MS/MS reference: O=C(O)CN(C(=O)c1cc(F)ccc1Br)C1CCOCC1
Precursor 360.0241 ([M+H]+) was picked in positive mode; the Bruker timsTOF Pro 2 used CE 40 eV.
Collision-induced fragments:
172.9400,15.1 (C6H3BrF+) | 200.9349,100.0 (C7H3BrFO+)
Ion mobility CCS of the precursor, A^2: 164.9
